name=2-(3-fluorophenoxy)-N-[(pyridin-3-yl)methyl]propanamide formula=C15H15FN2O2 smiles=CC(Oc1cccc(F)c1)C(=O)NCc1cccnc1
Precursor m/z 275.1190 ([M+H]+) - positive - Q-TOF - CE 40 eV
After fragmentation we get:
107.0606, 999 | 106.0651, 166 | 80.0496, 57 | 92.0496, 48 | 163.0869, 44 | 93.0570, 33
135.0912, 23 | 134.0604, 20
Ion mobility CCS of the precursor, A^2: 159.3
